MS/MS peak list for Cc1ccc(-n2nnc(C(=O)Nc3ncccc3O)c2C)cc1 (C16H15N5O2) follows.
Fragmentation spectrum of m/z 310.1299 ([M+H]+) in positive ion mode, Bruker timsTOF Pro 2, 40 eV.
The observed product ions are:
91.055:64[C7H7+] 94.030:30[C5H4NO+] 107.074:13 121.040:26[C6H5N2O+] 132.082:100 134.097:18 137.036:22[C6H5N2O2+] 137.072:9 143.074:12 144.082:88 147.057:25 160.077:7 172.087:43[C10H10N3+] 174.092:13 175.051:46 189.103:16
CCS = 177.3
